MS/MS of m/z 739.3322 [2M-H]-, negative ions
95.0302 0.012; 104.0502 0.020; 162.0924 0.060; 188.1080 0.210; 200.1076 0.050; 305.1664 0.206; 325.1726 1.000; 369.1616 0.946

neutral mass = 370.1693
formula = C21H23FN2O3
smiles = C1CCC(C(=O)NCc2ccc(C(=O)O)cc2)CN1Cc1cccc(F)c1
instrument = Bruker timsTOF Pro 2
collision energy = 60 eV
ccs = 269.1
